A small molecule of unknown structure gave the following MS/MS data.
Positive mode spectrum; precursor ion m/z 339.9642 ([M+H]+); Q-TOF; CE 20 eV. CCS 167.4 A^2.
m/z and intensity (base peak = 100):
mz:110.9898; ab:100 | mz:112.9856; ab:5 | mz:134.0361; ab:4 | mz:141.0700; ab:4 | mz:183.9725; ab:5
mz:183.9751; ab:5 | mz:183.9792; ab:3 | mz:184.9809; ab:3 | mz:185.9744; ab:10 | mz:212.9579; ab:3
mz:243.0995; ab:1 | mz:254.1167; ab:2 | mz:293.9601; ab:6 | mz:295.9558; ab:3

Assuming [M+H]+, what neutral mass results? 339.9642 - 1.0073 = 338.9569 Da.
Elemental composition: C13H10BrNO3S, +1.3 ppm, RDBE 9.
Interpreting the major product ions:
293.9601 C12H9BrNOS+, loss of formic acid (or H2O + CO) (CH2O2)
183.9751 C7H7BrN+, loss of C6H4O3S
134.0361 C8H6O2+, loss of C5H5BrNOS
110.9898 C5H3OS+, loss of C8H8BrNO2
Pieces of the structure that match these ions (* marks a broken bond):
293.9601 *C(NC(=O)c1ccsc1)c1ccc(Br)cc1
183.9751 *NC(*)c1ccc(Br)cc1
134.0361 *c1ccc(C(*)C(=O)O)cc1
110.9898 *C(=O)c1ccsc1
ID: Brc1ccc(C(NC(=O)c2ccsc2)C(=O)O)cc1  FORMULA: C13H10BrNO3S
